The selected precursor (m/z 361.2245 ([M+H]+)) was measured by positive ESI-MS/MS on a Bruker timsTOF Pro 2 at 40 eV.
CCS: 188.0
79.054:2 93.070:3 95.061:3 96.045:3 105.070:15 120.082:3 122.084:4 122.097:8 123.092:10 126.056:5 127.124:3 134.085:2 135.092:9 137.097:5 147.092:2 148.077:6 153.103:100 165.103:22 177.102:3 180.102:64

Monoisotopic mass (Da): 360.2161. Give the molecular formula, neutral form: C19H28N4O3. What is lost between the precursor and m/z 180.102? C9H15N3O. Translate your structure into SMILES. COC1C2CC3CN(C(=O)NCC4CCOC4c4ccnn4C)C1C3C2.
